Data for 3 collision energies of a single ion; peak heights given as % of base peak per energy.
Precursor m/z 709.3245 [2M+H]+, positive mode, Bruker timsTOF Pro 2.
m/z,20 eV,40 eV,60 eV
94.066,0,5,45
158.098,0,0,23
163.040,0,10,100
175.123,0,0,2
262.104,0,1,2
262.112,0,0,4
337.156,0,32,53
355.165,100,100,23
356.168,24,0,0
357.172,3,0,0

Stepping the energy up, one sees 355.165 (C20H23N2O4+) lose its lead to 163.040 (C9H7O3+).
Main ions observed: 355.165 C20H23N2O4+; 337.156 C20H21N2O3+; 163.040 C9H7O3+; 158.098 C11H12N+; 94.066 C6H8N+. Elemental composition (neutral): C20H22N2O4. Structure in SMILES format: O=C(c1ccc2c(c1)OCCO2)N1CCC(O)(Cc2ccncc2)CC1.
